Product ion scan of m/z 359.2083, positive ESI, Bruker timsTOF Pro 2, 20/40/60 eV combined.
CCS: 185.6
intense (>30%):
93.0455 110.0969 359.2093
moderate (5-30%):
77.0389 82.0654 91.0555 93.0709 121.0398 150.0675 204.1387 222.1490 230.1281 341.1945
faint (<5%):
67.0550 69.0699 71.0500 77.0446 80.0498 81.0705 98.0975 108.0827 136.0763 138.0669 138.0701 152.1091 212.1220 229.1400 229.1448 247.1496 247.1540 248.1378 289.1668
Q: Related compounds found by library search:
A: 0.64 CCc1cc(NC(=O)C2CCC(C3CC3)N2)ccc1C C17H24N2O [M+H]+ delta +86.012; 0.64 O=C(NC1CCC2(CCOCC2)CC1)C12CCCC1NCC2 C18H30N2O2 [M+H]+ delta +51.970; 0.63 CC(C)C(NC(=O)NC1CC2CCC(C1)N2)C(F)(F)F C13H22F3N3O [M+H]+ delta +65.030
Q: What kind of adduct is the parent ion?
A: [M+H]+
Q: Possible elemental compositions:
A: C19H26N4O3 (+1.5 ppm), C16H30ClF3N2O (+3.2 ppm), C19H29ClF2N2 (+6.4 ppm), C14H24F2N8O (-8.6 ppm), C19H31FO3S (+9.0 ppm); 45 CHNOPSFCl formulas within 10 ppm
Q: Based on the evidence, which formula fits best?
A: C19H26N4O3
Q: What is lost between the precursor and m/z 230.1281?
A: C6H11NO2
Q: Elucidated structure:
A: C1CC2(C1)C(NC(=O)CC1(O)CCC1)CCN2C(=O)c1cnc(C)cn1
